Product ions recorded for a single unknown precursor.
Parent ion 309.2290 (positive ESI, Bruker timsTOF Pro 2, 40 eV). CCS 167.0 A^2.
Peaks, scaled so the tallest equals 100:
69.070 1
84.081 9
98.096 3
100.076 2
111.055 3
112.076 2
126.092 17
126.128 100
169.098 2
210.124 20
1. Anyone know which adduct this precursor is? [M+H]+
2. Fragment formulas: 210.124 C10H16N3O2+, 126.128 C8H16N+, 126.092 C7H12NO+, 111.055 C5H7N2O+, 98.096 C6H12N+, 84.081 C5H10N+
3. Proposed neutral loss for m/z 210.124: C6H13N
4. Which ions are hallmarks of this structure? 84.081 = tetrahydropyridinium (piperidine type)
5. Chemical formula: C16H28N4O2
6. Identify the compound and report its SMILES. Cc1nnc(C2CN(CCN3CCC(C)CC3)CC(C)O2)o1
